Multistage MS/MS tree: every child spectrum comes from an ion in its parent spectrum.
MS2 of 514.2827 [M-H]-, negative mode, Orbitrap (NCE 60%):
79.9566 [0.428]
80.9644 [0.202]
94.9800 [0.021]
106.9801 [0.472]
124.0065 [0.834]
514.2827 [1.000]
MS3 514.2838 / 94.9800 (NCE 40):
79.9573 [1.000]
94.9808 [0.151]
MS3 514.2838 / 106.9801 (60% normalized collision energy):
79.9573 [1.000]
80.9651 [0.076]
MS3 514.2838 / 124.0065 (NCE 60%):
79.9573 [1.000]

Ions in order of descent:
C26H44NO7S-, minus C25H41NO4 gives CH3O3S-
C26H44NO7S-, minus C24H41NO4 gives C2H3O3S-
C26H44NO7S-, minus C24H38O4 gives C2H6NO3S-
What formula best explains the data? C26H45NO7S. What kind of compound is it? Lipids and lipid-like molecules / Steroids and steroid derivatives. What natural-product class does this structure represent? Terpenoids > Steroids. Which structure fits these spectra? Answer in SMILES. CC(CCC(=O)NCCS(=O)(=O)O)C1CCC2C3C(O)CC4CC(O)CCC4(C)C3CC(O)C12C.
